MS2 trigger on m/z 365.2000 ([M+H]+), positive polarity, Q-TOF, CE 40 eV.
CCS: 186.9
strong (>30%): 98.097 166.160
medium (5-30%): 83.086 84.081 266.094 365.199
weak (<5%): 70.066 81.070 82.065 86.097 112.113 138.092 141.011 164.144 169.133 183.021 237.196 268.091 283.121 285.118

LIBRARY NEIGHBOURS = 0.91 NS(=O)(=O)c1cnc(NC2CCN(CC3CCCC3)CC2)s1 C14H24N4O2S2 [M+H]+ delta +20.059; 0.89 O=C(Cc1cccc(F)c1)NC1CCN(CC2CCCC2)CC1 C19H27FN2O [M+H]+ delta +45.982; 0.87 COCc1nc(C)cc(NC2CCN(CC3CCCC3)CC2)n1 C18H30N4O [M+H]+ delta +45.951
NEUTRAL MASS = 364.1918
FORMULA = C20H29ClN2O2
FRAGMENTS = 266.094 C14H17ClNO2+; 166.160 C11H20N+; 98.097 C6H12N+; 84.081 C5H10N+; 83.086 C6H11+
DIAGNOSTIC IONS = 84.081 = tetrahydropyridinium (piperidine type)
SMILES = O=C(CCOc1cccc(Cl)c1)NC1CCN(CC2CCCC2)CC1
